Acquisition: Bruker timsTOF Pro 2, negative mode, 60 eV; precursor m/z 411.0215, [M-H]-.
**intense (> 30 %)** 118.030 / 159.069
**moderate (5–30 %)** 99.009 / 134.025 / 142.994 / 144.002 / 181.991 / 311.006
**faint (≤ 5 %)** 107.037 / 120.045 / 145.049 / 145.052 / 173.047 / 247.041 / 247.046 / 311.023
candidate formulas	C17H14ClFN2O5S (-2.0 ppm), C16H11F6O4P (-2.8 ppm), C16H9ClN8O2S (+7.3 ppm); 290 CHNOPSFCl formulas within 10 ppm
formula	C17H14ClFN2O5S
fragments	311.006 C13H9ClFN2O2S-; 181.991 C7H4NO3S-; 144.002 C6H4ClFN-; 118.030 C7H4NO-; 99.009 C4H3O3-
smiles	O=C(O)C1CC(=O)N(c2ccc(S(=O)(=O)Nc3cccc(Cl)c3F)cc2)C1
